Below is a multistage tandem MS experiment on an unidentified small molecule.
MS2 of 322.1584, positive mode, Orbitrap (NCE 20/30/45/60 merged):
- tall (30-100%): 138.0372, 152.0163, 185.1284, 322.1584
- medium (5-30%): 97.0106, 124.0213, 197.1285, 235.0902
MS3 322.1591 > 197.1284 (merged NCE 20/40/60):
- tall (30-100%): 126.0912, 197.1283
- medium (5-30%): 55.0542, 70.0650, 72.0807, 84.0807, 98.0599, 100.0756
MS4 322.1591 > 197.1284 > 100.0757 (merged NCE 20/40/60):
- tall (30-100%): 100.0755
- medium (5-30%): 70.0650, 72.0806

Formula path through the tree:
C16H24N3O2S+ -(C6H7NS)-> C10H17N2O2+ -(C5H7NO)-> C5H10NO+
ADDUCT: [M+H]+
FORMULA: C16H23N3O2S
SMILES: O=C(C1CN(Cc2nc3c(s2)CCC3)CCO1)N1CCCC1
NAME: 4-({4H,5H,6H-cyclopenta[d][1,3]thiazol-2-yl}methyl)-2-(pyrrolidine-1-carbonyl)morpholine
